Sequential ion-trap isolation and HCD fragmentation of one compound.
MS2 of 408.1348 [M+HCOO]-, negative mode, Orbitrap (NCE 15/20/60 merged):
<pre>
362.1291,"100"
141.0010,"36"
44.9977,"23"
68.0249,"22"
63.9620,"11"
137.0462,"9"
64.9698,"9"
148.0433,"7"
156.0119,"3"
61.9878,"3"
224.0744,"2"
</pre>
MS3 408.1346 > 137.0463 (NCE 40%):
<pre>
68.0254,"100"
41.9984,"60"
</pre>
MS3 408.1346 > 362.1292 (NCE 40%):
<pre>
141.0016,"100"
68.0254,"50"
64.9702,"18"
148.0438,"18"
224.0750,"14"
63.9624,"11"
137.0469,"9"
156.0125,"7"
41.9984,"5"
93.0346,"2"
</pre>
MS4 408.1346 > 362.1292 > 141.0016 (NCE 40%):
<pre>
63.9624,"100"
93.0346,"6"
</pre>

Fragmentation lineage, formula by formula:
C17H22N5O5S- -(C12H17NO4S)-> C5H5N4O-
C17H22N5O5S- -(CH2O2)-> C16H20N5O3S- -(C10H15N5O)-> C6H5O2S-
{"formula": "C16H21N5O3S", "smiles": "O=C(NCCn1cncn1)c1ccccc1S(=O)(=O)N1CCCCC1"}
